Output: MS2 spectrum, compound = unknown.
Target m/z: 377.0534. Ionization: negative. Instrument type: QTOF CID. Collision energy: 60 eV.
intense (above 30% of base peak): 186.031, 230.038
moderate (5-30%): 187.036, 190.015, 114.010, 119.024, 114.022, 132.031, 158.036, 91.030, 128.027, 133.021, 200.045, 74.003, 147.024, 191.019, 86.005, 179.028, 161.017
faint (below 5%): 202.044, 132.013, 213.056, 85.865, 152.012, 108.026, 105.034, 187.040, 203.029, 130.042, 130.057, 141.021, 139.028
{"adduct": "[M-H]-", "formula": "C13H13F3N4O4S", "smiles": "CN1CCC(c2nc(-c3ccnc(OCC(F)(F)F)c3)no2)S1(=O)=O"}
